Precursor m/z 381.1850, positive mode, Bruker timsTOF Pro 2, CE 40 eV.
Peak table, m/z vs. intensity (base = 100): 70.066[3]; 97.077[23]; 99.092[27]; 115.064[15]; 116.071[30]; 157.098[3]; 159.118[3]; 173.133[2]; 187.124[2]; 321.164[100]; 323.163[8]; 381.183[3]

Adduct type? [M+H]+
Identify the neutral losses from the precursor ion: C2H4O2 (acetic acid) to 321.164
Suggest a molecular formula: C19H28N2O4S
Report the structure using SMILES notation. O=C(O)CCN1CCN(S(=O)(=O)c2ccc(C3CCCCC3)cc2)CC1
